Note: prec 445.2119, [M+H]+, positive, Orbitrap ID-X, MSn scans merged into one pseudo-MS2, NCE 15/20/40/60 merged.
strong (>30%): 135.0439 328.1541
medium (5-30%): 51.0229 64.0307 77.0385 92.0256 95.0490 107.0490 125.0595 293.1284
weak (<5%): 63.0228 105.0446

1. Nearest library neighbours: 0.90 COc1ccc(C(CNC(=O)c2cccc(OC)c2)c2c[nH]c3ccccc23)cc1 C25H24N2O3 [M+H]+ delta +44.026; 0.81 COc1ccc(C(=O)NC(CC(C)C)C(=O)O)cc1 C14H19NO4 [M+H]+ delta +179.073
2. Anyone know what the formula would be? C27H28N2O4
3. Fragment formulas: 328.1541 C19H22NO4+; 135.0439 C8H7O2+; 125.0595 C7H9O2+; 107.0490 C7H7O+; 95.0490 C6H7O+; 92.0256 C6H4O+; 77.0385 C6H5+; 64.0307 C5H4+
4. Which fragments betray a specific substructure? 135.0439 = methylenedioxybenzyl or methoxybenzoyl; 77.0385 = phenyl
5. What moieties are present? amide; methoxy; benzene ring; indole
6. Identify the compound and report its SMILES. c1cc(C(CNC(=O)c2cccc(OC)c2)c2c[nH]c3ccccc23)cc(OC)c1OCC
